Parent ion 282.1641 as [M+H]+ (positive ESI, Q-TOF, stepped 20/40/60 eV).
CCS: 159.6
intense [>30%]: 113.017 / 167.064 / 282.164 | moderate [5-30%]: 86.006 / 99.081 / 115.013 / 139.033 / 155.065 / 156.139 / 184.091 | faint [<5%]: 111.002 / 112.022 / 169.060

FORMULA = C14H23N3OS
FRAGMENTS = 167.064 C8H11N2S+, 139.033 C6H7N2S+, 113.017 C4H5N2S+, 99.081 C6H11O+, 86.006 C3H4NS+
SMILES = CC1(CNC2CCN(c3nccs3)CC2)CCCO1
